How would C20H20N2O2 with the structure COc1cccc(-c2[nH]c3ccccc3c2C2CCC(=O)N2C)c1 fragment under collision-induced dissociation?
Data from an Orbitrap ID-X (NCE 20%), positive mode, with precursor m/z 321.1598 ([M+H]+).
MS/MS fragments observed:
- Intense (> 30 %): 290.118 [C19H16NO2+] 321.160 [C20H21N2O2+]
- Moderate (5–30 %): 262.122 [C18H16NO+] 248.107 [C17H14NO+]
- Faint (≤ 5 %): 106.065
